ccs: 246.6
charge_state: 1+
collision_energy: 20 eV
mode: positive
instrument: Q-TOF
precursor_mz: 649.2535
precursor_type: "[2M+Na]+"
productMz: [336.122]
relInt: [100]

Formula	C18H19NO4
Precursor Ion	C36H38N2NaO8+
